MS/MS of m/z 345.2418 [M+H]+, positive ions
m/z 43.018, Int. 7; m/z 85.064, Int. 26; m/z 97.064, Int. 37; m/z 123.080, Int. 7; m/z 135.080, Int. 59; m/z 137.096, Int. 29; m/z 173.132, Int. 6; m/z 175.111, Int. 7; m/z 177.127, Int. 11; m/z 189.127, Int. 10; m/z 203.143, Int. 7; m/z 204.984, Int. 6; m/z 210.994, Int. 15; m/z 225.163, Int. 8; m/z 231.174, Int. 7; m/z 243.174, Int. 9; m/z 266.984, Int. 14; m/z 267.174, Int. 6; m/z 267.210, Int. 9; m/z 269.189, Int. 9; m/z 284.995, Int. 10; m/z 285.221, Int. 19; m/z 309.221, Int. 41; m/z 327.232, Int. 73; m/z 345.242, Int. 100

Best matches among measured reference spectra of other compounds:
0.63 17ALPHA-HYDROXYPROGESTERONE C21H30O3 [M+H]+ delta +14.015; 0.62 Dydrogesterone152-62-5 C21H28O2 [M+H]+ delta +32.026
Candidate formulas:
C12H30F2N6O3 (-0.6 ppm), C22H32O3 (-1.8 ppm), C17H32F4O2 (+2.0 ppm), C15H32N6OS (-3.8 ppm); 8 CHNOPSFCl formulas within 5 ppm
Deduce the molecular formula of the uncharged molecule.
C22H32O3
Looking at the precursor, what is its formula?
C22H33O3+
Give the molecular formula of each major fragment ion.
327.232 C22H31O2+; 309.221 C22H29O+; 135.080 C9H11O+
Into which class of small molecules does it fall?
Lipids and lipid-like molecules > Steroids and steroid derivatives > Pregnane steroids
Structure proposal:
CC(=O)C1CCC2C3CC(C)C4=CC(=O)CCC4(C)C3C(O)CC12C
Any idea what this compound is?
medrysone
Instrument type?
Orbitrap ID-X
Energy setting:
NCE 20%
